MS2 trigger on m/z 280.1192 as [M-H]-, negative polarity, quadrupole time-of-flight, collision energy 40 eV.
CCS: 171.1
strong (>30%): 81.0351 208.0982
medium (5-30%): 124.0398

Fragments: 208.0982 C11H14NO3-; 124.0398 C6H6NO2-; 81.0351 C5H5O-
Formula: C14H19NO5
Rdbe: 6
Smiles: Cc1cc(C(=O)N(CCC(=O)O)CC2CCCO2)co1
